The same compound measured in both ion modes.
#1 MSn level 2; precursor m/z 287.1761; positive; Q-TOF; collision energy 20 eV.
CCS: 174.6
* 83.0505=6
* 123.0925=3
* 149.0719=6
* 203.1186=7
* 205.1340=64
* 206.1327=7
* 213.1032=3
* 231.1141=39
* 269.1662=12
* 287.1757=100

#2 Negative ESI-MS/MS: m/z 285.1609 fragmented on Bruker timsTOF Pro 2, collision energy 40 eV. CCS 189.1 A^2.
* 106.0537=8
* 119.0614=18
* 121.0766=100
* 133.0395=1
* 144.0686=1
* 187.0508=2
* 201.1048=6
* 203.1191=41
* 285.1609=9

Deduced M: 286.1688 from 287.1761 as [M+H]+; 286.1682 from 285.1609 as [M-H]-.
formula: C17H22N2O2
fragments: from the [M+H]+ precursor, 269.1662 C17H21N2O+; 231.1141 C13H15N2O2+; 205.1340 C12H17N2O+; 203.1186 C12H15N2O+; 83.0505 C5H7O+
smiles: CC1CC1C(=O)Nc1cccc(N(C)C(=O)C2CC2C)c1
